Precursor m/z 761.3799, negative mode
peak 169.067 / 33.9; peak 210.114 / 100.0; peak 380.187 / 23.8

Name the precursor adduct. [2M-H]-
If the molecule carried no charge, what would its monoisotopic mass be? 381.1940
Formula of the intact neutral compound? C23H27NO4
Fragment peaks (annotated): 380.187 C23H26NO4-, 210.114 C11H16NO3-, 169.067 C12H9O-
Can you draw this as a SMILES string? c1ccc(OCCC(=O)N2CCCC(CCC(=O)O)C2)c(-c2ccccc2)c1
Exam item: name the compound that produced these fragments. 3-[1-(3-{[1,1'-biphenyl]-2-yloxy}propanoyl)piperidin-3-yl]propanoic acid
Which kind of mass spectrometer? Bruker timsTOF Pro 2
Which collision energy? 40 eV
Collision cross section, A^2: 270.2
